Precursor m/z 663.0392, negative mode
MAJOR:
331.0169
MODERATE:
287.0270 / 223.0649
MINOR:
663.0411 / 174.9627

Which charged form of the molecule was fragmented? [2M-H]-. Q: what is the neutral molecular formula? C12H13ClN2O5S. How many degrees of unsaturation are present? 7. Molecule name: 4-{[(2R)-2-carbamoylpyrrolidin-1-yl]sulfonyl}-2-chlorobenzoic acid. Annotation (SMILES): NC(=O)C1CCCN1S(=O)(=O)c1ccc(C(=O)O)c(Cl)c1. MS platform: Bruker timsTOF Pro 2. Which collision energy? 20 eV. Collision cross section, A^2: 233.0.
